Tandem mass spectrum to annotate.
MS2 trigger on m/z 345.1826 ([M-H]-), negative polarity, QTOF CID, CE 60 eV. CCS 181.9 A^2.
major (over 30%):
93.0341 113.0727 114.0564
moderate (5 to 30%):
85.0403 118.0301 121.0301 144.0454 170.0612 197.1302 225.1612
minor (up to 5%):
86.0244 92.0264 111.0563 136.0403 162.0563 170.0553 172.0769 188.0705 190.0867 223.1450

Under [M-H]-, neutral M equals 345.1826 + 1.0073 = 346.1899 Da.
formula_candidates=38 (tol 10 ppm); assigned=C19H26N2O4; error=+1.8 ppm; rdbe=8
Taking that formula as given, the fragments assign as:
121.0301 C7H5O2-, loss of C12H20N2O2
118.0301 C7H4NO-, loss of C12H21NO3
114.0564 C5H8NO2-, loss of C14H17NO2
113.0727 C5H9N2O-, loss of C14H16O3
93.0341 C6H5O-, loss of C13H20N2O3
Thus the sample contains 1-(2-hydroxybenzoyl)-N-[1-(oxolan-2-yl)propyl]pyrrolidine-2-carboxamide (C19H26N2O4), drawn as CCC(NC(=O)C1CCCN1C(=O)c1ccccc1O)C1CCCO1.
